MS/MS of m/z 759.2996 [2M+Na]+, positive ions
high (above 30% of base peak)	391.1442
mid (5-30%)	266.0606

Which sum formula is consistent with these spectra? C18H22F2N2O4
Compute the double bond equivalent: 8
MS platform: Bruker timsTOF Pro 2
Collision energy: 40 eV
CCS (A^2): 264.5
